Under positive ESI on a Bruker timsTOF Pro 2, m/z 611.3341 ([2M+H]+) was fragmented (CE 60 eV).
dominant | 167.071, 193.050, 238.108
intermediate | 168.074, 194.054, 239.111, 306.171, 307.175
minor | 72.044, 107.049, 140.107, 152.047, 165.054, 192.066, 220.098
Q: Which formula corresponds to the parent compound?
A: C17H23NO4
Q: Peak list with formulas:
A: 306.171 C17H24NO4+; 238.108 C12H16NO4+; 220.098 C12H14NO3+; 193.050 C10H9O4+; 167.071 C9H11O3+; 107.049 C7H7O+
Q: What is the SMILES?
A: CCN(C(=O)c1cc(OC)c2c(c1)OCCO2)C1CCCC1
